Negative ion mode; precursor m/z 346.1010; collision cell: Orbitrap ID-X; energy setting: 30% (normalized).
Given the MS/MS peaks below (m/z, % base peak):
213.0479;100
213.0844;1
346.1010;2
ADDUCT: [M-H]-
FORMULA: C20H17N3OS
SMILES: Cc1ccccc1NC(=O)c1cc2c(C)nn(-c3ccccc3)c2s1
